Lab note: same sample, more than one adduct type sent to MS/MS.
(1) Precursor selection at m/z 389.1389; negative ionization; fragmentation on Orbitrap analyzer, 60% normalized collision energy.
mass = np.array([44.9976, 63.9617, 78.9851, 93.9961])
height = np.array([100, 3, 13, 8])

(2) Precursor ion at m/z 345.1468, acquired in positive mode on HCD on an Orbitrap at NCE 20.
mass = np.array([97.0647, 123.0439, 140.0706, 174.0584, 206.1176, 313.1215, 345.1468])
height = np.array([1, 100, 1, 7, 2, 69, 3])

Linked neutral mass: 344.1407 from 389.1389 as [M+HCOO]-, 344.1395 from 345.1468 as [M+H]+
FORMULA: C15H24N2O5S
SMILES: COC1(CNC(=O)c2cc(C)oc2C)CCN(S(C)(=O)=O)CC1
